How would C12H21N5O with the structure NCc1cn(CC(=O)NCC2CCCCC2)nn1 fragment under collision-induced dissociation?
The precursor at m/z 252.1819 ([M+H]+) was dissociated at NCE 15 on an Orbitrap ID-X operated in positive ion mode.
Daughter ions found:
W (<5%):
60.044,72.044,95.086,97.101,112.112,179.155
M (5-30%):
68.049,126.128,207.149,252.182
S (>30%):
154.123
